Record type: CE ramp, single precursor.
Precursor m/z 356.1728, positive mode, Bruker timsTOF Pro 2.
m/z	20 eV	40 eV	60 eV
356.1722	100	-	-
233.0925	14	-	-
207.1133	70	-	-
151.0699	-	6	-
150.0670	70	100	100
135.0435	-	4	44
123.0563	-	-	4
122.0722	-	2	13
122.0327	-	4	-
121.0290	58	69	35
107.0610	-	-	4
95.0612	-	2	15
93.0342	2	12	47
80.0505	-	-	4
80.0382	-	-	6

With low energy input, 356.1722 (C18H22N5O3+) is the prominent product ion; with high energy input, 150.0670 (C7H8N3O+) is.
The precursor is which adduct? [M+H]+. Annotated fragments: 233.0925 C12H13N2O3+; 207.1133 C11H15N2O2+; 150.0670 C7H8N3O+; 135.0435 C8H7O2+; 122.0722 C6H8N3+; 121.0290 C7H5O2+; 95.0612 C5H7N2+; 93.0342 C6H5O+. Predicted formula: C18H21N5O3. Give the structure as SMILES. c1ccc(C(=O)N2CCN(C(=O)Nc3cnc(CC)nc3)CC2)cc1O.
